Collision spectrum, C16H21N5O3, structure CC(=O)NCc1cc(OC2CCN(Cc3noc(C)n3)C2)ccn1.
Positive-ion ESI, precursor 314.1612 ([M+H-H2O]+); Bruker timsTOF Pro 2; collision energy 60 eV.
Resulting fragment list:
# m/z|Height %
115.055|25
117.058|49
130.065|27
132.045|18
132.081|100
142.065|11
160.076|67
188.071|12
